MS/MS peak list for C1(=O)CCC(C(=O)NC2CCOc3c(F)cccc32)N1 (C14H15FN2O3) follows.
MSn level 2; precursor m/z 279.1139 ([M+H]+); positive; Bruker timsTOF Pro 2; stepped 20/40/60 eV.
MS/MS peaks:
-----
picco 151.0561 int. 100
picco 103.0548 int. 52
picco 123.0610 int. 39
picco 84.0449 int. 15
picco 129.0666 int. 11
picco 77.0390 int. 11
picco 131.0502 int. 3
-----
CCS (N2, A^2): 171.9
